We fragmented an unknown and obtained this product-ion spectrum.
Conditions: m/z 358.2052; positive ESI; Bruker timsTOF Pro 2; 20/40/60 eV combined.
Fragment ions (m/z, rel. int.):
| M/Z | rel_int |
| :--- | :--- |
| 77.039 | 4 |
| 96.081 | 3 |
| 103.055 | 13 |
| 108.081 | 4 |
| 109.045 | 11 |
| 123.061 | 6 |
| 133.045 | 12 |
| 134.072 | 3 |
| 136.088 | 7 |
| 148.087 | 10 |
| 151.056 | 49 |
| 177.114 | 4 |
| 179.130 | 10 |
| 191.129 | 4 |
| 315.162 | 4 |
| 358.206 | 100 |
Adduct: [M+H]+
Formula: C19H24FN5O
Smiles: c1cc(F)cc(C(=O)N2CC3(CN(C)CC3c3nnc(C)[nH]3)C2)c1CC
